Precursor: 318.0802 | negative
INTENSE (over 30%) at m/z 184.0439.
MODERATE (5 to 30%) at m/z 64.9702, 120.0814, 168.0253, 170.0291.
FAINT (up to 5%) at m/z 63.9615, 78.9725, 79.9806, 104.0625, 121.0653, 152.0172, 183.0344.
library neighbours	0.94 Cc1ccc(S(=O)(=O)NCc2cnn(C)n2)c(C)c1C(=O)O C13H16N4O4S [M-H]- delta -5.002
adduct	[M-H]-
formula	C16H17NO4S
fragments	184.0439 C8H10NO2S-; 170.0291 C7H8NO2S-; 168.0253 C8H8O2S-
groups	carboxylic acid, sulfonamide, benzene ring
smiles	Cc1ccc(C)c(S(=O)(=O)NCc2ccc(C(=O)O)cc2)c1
name	4-[(2,5-dimethylbenzenesulfonamido)methyl]benzoic acid
instrument	Bruker timsTOF Pro 2
collision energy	40 eV
ccs	172.3
